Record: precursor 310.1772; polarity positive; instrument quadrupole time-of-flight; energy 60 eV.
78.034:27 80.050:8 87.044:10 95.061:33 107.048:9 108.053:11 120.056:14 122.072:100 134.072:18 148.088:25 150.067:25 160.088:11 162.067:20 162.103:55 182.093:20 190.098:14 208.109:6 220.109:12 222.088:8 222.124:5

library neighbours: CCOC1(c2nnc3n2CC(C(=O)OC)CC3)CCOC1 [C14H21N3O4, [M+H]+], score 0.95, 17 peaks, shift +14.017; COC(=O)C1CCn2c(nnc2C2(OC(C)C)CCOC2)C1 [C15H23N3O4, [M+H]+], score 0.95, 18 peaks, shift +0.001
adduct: [M+H]+
candidate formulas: C15H23N3O4 (+3.5 ppm), C13H25F2N3OS (+4.2 ppm), C11H25FN5O2P (-9.9 ppm); 22 CHNOPSFCl formulas within 10 ppm
formula: C15H23N3O4
fragments: 162.103 C9H12N3+; 162.067 C8H8N3O+; 150.067 C7H8N3O+; 148.088 C8H10N3+; 122.072 C6H8N3+
smiles: COC(=O)C1CCc2nnc(C3(OC(C)C)CCOC3)n2C1
